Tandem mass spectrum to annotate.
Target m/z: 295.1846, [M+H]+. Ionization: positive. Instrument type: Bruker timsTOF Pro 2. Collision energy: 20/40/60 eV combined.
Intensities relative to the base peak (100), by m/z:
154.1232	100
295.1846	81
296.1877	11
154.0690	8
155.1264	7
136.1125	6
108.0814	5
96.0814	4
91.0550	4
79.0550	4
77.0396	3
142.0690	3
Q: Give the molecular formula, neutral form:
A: C16H26N2OS
Q: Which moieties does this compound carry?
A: alcohol, tertiary amine, piperidine, thiazole
Q: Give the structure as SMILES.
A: CC(C)(C)c1csc(CN2CCC(O)CC23CCC3)n1
Q: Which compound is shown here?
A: 5-[(4-tert-butyl-1,3-thiazol-2-yl)methyl]-5-azaspiro[3.5]nonan-8-ol
